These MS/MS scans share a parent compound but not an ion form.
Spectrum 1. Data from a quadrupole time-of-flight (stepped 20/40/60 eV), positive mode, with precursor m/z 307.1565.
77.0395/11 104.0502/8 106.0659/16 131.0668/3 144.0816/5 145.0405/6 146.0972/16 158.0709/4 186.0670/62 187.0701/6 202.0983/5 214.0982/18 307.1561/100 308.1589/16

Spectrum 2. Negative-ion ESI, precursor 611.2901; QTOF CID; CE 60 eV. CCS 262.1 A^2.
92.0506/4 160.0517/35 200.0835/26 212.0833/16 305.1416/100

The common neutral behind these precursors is 306.1492 from 307.1565 as [M+H]+; 306.1487 from 611.2901 as [2M-H]-.
formula	C18H18N4O
fragments	from the [2M-H]- precursor, 305.1416 C18H17N4O-; 212.0833 C12H10N3O-; 200.0835 C11H10N3O-; 160.0517 C8H6N3O-; 92.0506 C6H6N-
smiles	C1(Nc2nc3ccccc3c(=O)[nH]2)CCN(c2ccccc2)C1
